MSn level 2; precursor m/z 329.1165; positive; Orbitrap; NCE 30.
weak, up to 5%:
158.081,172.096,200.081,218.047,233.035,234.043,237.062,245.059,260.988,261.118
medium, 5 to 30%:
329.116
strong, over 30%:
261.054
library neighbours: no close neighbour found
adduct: [M+H]+
candidate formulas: C10H16F4N6S (-0.3 ppm), C17H17ClN4O (+0.4 ppm), C14H18ClFN4O2 (-3.1 ppm), C7H17F5N6OS (-3.8 ppm); 31 CHNOPSFCl formulas within 5 ppm
formula: C17H17ClN4O
precursor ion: C17H18ClN4O+
rdbe: 11
groups: lactam, aniline nitrogen, benzene ring, pyrimidine, aryl chloride
smiles: C1(N2c3ccccc3C(=O)N(C)c3cnc(Cl)nc32)CCCC1
